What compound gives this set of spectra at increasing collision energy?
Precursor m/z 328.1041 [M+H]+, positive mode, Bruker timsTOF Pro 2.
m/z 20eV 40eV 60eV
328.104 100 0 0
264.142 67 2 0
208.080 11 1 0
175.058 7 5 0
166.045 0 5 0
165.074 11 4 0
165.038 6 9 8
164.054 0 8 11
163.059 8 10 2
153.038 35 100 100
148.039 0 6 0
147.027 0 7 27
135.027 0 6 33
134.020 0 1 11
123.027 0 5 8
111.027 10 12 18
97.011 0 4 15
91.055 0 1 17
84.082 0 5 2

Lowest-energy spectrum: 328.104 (C15H22NO3S2+) on top. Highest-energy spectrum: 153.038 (C8H9OS+) on top.
Question: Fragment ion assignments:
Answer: 208.080 C11H14NOS+, 165.074 C10H13S+, 164.054 C9H10NS+, 153.038 C8H9OS+, 147.027 C9H7S+, 135.027 C8H7S+, 134.020 C8H6S+, 111.027 C6H7S+
Question: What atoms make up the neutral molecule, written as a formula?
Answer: C15H21NO3S2
Question: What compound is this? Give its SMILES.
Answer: CC1(S(=O)(=O)N2CCC3(CC2)OCCc2ccsc23)CC1
